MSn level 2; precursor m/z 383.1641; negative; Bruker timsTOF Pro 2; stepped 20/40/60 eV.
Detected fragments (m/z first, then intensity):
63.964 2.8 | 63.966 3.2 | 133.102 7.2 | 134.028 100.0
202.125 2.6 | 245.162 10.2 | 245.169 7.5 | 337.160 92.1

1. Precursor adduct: [M+HCOO]-
2. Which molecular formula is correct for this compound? C17H26N2O3S
3. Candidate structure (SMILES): CC(NC(=O)N1CCS(=O)(=O)CC1)c1ccc(C(C)(C)C)cc1
